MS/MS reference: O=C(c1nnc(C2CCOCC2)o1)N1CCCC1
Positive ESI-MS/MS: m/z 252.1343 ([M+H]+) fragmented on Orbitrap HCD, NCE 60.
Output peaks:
55.0176 (4, C3H3O+), 55.0540 (100, C4H7+), 56.0129 (18, C2H2NO+), 70.0648 (4, C4H8N+), 98.0597 (39, C5H8NO+)
